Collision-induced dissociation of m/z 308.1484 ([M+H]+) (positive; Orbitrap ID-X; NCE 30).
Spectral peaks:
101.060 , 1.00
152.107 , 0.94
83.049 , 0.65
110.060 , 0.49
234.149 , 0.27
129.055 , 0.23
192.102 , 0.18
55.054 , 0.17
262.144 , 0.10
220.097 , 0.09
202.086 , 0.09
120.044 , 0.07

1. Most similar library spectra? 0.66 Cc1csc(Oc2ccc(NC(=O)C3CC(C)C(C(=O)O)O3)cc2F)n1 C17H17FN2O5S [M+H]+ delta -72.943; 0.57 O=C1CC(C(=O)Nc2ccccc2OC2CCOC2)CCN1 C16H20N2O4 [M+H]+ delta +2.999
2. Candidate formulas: C11H22ClN5O3 (0.0 ppm), C16H21NO5 (-2.8 ppm), C12H17F4N5 (-2.9 ppm); 10 CHNOPSFCl formulas within 5 ppm
3. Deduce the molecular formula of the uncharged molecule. C16H21NO5
4. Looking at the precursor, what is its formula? C16H22NO5+
5. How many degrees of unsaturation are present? 7
6. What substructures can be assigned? carboxylic acid, amide, benzene ring
7. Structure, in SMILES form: c1cccc(NC(=O)C2CC(C)C(C(=O)O)O2)c1OCCC
